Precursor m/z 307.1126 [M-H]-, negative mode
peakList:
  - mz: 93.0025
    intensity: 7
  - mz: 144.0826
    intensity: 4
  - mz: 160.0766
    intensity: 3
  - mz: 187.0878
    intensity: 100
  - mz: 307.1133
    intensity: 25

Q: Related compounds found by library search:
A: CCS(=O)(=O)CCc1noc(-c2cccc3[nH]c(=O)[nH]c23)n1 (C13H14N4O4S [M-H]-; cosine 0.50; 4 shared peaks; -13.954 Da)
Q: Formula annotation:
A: C15H20N2O3S
Q: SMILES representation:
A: c12ccc(C)cc1[nH]cc2CC(=O)NCCS(=O)(=O)CC
Q: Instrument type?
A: Bruker timsTOF Pro 2
Q: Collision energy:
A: 20 eV
Q: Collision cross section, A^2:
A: 165.7
